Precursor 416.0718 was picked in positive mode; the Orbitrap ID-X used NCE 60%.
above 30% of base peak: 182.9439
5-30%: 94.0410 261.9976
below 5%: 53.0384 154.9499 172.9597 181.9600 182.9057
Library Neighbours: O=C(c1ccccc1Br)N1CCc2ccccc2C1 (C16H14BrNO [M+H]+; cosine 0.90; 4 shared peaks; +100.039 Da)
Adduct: [M+H]+
Formula: C18H18BrN5O2
Precursor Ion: C18H19BrN5O2+
Fragments: 261.9976 C11H9BrN3+, 182.9439 C7H4BrO+
Rdbe: 12
Groups: amide, benzene ring, pyrazole, pyrimidine, aryl bromide
Smiles: N(C(=O)c1ccccc1Br)c1cc(C)nn1-c1nc(=O)cc(CCC)[nH]1
